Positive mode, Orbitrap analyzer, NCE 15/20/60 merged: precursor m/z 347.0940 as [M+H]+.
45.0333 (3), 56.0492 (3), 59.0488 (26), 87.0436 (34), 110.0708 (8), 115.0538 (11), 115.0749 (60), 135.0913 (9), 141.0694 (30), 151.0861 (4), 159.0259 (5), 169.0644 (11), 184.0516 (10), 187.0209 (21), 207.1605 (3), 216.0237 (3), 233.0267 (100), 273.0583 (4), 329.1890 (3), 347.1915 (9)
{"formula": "C18H18O5S", "precursor_ion": "C18H19O5S+", "smiles": "CCOC(=O)C(C)(C)Oc1cccc2c1S(=O)(=O)c1ccccc1-2"}
